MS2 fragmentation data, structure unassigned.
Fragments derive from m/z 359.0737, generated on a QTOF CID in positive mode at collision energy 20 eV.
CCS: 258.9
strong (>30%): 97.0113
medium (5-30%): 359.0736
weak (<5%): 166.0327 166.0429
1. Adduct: [M+H]+
2. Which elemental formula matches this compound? C17H15ClN4OS
3. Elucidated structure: O=C(c1cn(Cc2cccs2)nn1)N1CCc2c(Cl)cccc2C1
